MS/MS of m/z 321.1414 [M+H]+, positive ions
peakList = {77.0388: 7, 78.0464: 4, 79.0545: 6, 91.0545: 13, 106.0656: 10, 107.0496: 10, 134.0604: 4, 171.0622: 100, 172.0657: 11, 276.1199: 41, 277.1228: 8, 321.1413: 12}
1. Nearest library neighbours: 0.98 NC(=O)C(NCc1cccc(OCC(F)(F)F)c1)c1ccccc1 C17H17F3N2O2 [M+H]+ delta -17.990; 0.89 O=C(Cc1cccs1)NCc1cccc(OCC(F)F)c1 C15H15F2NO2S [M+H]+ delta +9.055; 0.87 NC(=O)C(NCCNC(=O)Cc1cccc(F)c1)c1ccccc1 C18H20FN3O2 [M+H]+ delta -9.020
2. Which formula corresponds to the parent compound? C17H18F2N2O2
3. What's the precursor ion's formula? C17H19F2N2O2+
4. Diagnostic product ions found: 91.0545 = benzyl/tropylium; 77.0388 = phenyl
5. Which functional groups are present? amide; secondary amine; benzene ring
6. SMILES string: C(Oc1cccc(CNC(C(N)=O)c2ccccc2)c1)C(F)F
7. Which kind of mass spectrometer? Bruker timsTOF Pro 2
8. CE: stepped 20/40/60 eV
9. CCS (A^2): 174.8
